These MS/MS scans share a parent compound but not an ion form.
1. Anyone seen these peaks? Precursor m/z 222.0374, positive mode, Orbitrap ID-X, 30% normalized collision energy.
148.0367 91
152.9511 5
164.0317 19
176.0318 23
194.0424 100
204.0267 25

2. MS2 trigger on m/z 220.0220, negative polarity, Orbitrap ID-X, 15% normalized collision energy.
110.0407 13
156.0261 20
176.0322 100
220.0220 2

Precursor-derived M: 221.0301 from 222.0374 as [M+H]+; 221.0293 from 220.0220 as [M-H]-.
- Formula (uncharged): C8H6F3NO3
- Peak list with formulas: from the [M+H]+ precursor, 204.0267 C8H5F3NO2+, 194.0424 C7H7F3NO2+, 176.0318 C7H5F3NO+, 164.0317 C6H5F3NO+, 148.0367 C6H5F3N+
- Structure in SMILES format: O=C(O)Cn1cc(C(F)(F)F)ccc1=O
